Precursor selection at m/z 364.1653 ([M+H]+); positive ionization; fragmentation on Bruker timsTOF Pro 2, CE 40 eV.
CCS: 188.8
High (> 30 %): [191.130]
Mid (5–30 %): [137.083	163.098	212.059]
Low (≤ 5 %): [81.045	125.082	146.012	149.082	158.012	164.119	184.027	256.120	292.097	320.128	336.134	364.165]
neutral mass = 363.1574
fragments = 212.059 C9H11ClN3O+, 191.130 C10H15N4+, 163.098 C8H11N4+, 137.083 C6H9N4+
formula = C16H22ClN7O
rdbe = 9
name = 5-chloro-4-ethoxy-N-({1-[6-(methylamino)pyrimidin-4-yl]pyrrolidin-2-yl}methyl)pyrimidin-2-amine
smiles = CCOc1nc(NCC2CCCN2c2cc(NC)ncn2)ncc1Cl
